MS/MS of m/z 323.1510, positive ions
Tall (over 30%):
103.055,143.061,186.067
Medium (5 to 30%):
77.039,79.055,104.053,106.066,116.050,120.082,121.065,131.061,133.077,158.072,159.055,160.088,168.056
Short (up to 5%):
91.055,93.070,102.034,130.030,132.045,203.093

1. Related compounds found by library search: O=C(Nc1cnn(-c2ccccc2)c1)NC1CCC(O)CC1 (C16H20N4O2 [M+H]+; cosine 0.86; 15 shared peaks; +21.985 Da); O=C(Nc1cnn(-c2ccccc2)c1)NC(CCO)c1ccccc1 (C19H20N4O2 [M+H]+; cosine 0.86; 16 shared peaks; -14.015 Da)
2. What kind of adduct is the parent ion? [M+H]+
3. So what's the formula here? C18H18N4O2
4. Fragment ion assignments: 186.067 C10H8N3O+; 143.061 C9H7N2+; 103.055 C8H7+
5. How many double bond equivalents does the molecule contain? 12
6. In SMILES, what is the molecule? O=C(Nc1cnn(-c2ccccc2)c1)NC(CO)c1ccccc1
7. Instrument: Bruker timsTOF Pro 2
8. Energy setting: 40 eV
9. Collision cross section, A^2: 184.9
